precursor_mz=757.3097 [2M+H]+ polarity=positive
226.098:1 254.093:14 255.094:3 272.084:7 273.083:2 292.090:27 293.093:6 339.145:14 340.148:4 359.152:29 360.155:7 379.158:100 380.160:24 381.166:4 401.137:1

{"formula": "C18H20F2N4O3", "smiles": "Cc1ccc(NC(=O)c2cn(C)nc2C(F)F)cc1C(=O)N1CCOCC1", "instrument": "Bruker timsTOF Pro 2", "collision_energy": "40 eV", "ccs": "256.5"}
